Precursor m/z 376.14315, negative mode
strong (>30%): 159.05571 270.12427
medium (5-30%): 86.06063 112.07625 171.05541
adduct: [M+Cl]-
formula: C19H23N3O3
precursor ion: C19H23ClN3O3-
smiles: c12cc[nH]c(=O)c1cccc2NC(=O)C1CCCN(C(=O)CCC)C1
instrument: Orbitrap ID-X
collision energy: NCE 60
